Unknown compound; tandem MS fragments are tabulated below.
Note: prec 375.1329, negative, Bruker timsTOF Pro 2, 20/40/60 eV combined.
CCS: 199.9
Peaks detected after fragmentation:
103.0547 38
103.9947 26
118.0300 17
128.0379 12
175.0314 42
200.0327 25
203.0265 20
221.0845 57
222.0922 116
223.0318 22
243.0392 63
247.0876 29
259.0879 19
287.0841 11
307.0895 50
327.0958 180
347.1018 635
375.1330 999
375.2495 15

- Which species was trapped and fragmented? [M-H]-
- Neutral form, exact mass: 376.1399
- Molecular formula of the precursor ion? C20H18F3N2O2-
- Provide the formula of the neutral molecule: C20H19F3N2O2
- Count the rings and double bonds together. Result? 11
- Propose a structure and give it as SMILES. O=C(NCC(F)(F)F)c1ccc(NC(=O)c2ccc(C3CCC3)cc2)cc1
